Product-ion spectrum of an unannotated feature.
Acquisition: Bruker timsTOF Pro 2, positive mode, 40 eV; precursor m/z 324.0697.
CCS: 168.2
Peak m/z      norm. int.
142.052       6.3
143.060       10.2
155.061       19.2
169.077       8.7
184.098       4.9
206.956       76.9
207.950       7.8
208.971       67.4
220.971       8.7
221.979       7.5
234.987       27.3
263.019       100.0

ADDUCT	[M+H]+
NEUTRAL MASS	323.0633
PRECURSOR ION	C14H19BrN3O+
FORMULA	C14H18BrN3O
RDBE	7
GROUPS	alcohol; secondary amine; aniline nitrogen; nitrile; benzene ring; piperidine; aryl bromide
SMILES	C1CN(c2ccc(C#N)cc2Br)CCC1NCCO
